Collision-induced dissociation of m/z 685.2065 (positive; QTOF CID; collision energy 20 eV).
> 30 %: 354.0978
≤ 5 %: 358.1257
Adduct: [2M+Na]+
Formula: C15H14FN5O3
